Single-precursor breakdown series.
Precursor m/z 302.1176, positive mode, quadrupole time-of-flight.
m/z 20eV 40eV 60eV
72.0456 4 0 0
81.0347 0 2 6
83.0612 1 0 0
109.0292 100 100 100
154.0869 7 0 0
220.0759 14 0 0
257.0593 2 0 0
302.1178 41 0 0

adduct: [M+H]+
fragments: 220.0759 C7H14N3O3S+, 109.0292 C6H5O2+
formula: C12H19N3O4S
smiles: Cc1ccoc1C(=O)N1CCN(S(=O)(=O)N(C)C)CC1
name: N,N-dimethyl-4-(3-methylfuran-2-carbonyl)piperazine-1-sulfonamide
